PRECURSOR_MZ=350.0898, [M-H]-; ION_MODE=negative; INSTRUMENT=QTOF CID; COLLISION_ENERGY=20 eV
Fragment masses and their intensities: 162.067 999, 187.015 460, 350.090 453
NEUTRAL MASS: 351.0965
PRECURSOR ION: C15H14F2N5OS-
FRAGMENTS: 187.015 C7H5F2N2S-; 162.067 C8H8N3O-
FORMULA: C15H15F2N5OS
RDBE: 10
GROUPS: amide, thiophene, pyrazole
SMILES: Cn1nc(C(F)F)c2cc(C(=O)NC3CCc4[nH]ncc4C3)sc21
NAME: 3-(difluoromethyl)-1-methyl-N-(4,5,6,7-tetrahydro-1H-indazol-5-yl)-1H-thieno[2,3-c]pyrazole-5-carboxamide
